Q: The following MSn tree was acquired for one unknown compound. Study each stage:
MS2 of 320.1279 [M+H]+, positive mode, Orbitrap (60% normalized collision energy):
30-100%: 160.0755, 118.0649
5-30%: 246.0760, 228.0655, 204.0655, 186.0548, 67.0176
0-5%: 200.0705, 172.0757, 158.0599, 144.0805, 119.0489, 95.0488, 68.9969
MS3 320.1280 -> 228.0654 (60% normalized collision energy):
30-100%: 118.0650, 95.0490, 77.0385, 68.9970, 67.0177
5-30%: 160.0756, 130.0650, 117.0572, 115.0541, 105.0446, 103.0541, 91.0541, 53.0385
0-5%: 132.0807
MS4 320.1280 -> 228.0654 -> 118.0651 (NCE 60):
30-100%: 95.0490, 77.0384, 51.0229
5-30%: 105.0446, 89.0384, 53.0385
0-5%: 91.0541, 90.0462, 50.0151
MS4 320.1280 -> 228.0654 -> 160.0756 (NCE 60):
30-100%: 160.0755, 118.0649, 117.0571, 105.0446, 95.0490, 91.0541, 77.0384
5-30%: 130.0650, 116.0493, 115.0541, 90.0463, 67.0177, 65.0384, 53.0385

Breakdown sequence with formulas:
C20H18NO3+ -(C7H8)-> C13H10NO3+ -(C3O2)-> C10H10NO+
{"formula": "C20H17NO3", "smiles": "CC(=O)c1c(O)cc(=O)n(-c2ccccc2)c1-c1ccc(C)cc1"}
